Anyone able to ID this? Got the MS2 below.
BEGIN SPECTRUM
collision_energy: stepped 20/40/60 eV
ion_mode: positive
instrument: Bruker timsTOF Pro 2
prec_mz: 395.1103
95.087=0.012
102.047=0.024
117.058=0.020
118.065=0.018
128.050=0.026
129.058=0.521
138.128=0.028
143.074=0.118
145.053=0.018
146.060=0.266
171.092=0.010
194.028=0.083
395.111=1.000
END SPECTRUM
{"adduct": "[M+H]+", "formula": "C18H22N2O4S2", "smiles": "S1(=O)(=O)CCN(S(=O)(=O)c2ccc3ncccc3c2)CC12CCCCC2"}
